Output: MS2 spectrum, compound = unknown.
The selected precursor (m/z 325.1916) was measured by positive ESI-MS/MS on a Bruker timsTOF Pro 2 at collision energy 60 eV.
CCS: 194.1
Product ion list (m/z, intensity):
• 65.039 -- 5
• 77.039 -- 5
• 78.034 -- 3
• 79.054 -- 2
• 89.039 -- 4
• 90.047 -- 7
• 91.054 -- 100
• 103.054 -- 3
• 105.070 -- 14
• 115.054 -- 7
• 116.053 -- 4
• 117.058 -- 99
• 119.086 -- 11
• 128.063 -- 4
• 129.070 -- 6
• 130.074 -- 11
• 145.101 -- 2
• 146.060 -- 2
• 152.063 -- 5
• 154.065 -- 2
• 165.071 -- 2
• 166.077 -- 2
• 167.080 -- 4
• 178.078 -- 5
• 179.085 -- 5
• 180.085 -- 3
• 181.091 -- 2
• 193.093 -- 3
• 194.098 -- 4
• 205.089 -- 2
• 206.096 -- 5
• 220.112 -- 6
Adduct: [M+H]+
Neutral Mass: 324.1838
Precursor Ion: C20H25N2O2+
Formula: C20H24N2O2
Rdbe: 10
Groups: amide, alcohol, aniline nitrogen, benzene ring
Smiles: Cc1cccc(C2CC(Nc3cccc(C(=O)NCCO)c3)C2)c1
